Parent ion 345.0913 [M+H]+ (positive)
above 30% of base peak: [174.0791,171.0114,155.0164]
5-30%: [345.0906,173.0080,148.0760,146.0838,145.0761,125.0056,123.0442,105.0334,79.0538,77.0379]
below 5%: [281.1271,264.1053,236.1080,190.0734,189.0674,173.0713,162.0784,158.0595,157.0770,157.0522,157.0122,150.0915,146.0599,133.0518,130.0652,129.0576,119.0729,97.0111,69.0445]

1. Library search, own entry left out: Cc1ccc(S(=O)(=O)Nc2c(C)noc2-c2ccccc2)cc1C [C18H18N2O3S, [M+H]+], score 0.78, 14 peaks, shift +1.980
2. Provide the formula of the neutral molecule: C17H16N2O4S
3. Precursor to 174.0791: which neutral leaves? C7H7O3S
4. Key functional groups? methoxy; sulfonamide; benzene ring
5. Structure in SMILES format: COc1ccccc1S(=O)(=O)Nc1c(C)noc1-c1ccccc1
6. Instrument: Bruker timsTOF Pro 2
7. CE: 20 eV
8. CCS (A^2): 172.7
